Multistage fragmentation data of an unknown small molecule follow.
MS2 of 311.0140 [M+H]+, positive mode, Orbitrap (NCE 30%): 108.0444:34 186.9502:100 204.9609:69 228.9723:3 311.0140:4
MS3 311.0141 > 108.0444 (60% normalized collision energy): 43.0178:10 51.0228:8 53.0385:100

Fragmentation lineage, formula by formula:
C11H12BrN4O2+ -(C5H6BrN3O)-> C6H6NO+
Question: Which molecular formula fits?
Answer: C11H11BrN4O2
Question: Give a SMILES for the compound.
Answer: Cc1ccc(C=NNC(=O)c2c(Br)cnn2C)o1
